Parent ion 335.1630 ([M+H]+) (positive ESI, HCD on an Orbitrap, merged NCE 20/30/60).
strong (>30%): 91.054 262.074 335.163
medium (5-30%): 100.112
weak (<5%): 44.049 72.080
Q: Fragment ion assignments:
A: 262.074 C13H13ClN3O+, 100.112 C6H14N+, 91.054 C7H7+
Q: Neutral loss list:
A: C4H11N (diethylamine) to 262.074
Q: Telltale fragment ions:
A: 91.054 = benzyl/tropylium
Q: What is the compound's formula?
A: C17H23ClN4O
Q: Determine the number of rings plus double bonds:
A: 8
Q: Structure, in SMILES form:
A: CCN(CC)CCn1ncc(NCc2ccccc2)c(Cl)c1=O
